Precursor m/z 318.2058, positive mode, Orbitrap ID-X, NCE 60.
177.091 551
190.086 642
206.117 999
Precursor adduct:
[M+H]+
Uncharged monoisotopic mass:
317.1991
What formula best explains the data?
C19H27NO3
What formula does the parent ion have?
C19H28NO3+
Which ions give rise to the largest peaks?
206.117 C12H16NO2+, 190.086 C11H12NO2+, 177.091 C11H13O2+
What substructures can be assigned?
ketone, methoxy, tertiary amine, benzene ring
What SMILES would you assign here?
COc1cc2c(cc1OC)C1C(CC(C)C)C(=O)CCN1CC2
